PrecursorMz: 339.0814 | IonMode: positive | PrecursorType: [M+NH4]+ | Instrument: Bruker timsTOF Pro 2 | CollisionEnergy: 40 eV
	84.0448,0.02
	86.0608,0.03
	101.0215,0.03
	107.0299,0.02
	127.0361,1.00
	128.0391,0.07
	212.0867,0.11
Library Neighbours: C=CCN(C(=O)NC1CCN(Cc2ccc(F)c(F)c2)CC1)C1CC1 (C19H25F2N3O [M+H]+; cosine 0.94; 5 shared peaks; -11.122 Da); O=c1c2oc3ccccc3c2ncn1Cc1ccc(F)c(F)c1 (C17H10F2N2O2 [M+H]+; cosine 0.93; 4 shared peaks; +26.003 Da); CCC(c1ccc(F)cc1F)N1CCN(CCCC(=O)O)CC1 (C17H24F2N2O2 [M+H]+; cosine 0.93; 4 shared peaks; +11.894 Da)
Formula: C12H13F2NO5S
Smiles: C(=O)(O)C1COCCN1S(=O)(=O)Cc1cccc(F)c1F
